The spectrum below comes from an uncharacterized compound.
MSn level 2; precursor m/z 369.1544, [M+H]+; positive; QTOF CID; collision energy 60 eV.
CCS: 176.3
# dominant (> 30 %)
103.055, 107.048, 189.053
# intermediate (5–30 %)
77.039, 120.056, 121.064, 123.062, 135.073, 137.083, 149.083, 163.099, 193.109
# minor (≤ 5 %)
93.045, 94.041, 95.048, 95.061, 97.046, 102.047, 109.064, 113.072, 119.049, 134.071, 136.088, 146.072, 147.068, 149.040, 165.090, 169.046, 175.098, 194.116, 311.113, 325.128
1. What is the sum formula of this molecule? C17H19F3N4O2
2. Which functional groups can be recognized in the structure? aniline nitrogen, benzene ring, morpholine, pyrimidine, trifluoromethyl
3. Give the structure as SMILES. FC(F)(F)Oc1ccc(CCNc2ccnc(N3CCOCC3)n2)cc1
4. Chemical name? 2-(morpholin-4-yl)-N-{2-[4-(trifluoromethoxy)phenyl]ethyl}pyrimidin-4-amine
